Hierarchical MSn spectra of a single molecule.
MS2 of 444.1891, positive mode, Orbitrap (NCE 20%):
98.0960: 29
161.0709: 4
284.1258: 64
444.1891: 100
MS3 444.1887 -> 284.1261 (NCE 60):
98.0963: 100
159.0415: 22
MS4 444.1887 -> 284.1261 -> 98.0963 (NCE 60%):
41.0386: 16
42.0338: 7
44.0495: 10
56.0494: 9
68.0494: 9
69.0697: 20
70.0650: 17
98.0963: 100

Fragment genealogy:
C24H25F3N3O2+ -(C9H8N2O)-> C15H17F3NO+ -(C9H5F3O)-> C6H12N+
Adduct	[M+H]+
Formula	C24H24F3N3O2
Smiles	Cc1nc2ccccc2c(=O)n1CC1CCN(C(=O)Cc2cccc(C(F)(F)F)c2)CC1
